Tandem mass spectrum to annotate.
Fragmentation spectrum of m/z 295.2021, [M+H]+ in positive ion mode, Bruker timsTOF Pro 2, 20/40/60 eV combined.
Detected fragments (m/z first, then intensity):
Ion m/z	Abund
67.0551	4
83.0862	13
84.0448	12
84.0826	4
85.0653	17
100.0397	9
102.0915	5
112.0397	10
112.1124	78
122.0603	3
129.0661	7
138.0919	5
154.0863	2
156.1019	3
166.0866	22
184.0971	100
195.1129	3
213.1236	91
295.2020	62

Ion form [M+H]+; neutral M computed as 295.2021 - 1.0073 = 294.1948.
Even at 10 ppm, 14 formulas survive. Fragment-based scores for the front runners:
C9H26N8OS -0.7 ppm, 90%
C16H26N2O3 +1.6 ppm, 99%
C10H27N6O2P +5.1 ppm, 87%
The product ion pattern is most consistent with C16H26N2O3 (mass error +1.6 ppm, RDBE 5).
The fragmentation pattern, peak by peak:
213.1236 C10H17N2O3+, loss of C6H10
184.0971 C9H14NO3+, loss of C7H13N
166.0866 C9H12NO2+, loss of C7H15NO
112.1124 C7H14N+, loss of C9H13NO3
85.0653 C5H9O+, loss of C11H18N2O2
84.0448 C4H6NO+, loss of C12H21NO2
83.0862 C6H11+, loss of C10H16N2O3
Pretty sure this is O=C(NCC1CCCO1)C1CC(=O)N(C2CCCCC2)C1 - formula checks out as C16H26N2O3.
